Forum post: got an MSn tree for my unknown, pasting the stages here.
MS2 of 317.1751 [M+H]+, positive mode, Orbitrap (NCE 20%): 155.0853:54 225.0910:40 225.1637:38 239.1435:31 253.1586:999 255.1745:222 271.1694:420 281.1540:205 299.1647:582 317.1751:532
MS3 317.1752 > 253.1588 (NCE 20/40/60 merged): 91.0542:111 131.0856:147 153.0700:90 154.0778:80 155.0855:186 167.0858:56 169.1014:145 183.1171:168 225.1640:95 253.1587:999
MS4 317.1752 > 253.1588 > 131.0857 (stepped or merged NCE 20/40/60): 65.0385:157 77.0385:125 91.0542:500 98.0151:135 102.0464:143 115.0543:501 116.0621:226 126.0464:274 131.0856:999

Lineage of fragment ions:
C19H25O4+ -(CH4O3)-> C18H21O+ -(C8H10O)-> C10H11+
- Molecular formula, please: C19H24O4
- Molecule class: Carboxylic acids and derivatives / Dicarboxylic acids and derivatives
- Identify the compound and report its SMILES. C=CC1(C)C=C2C(=O)OC(=O)C3=C(CCCC3(C)C)C2(O)CC1
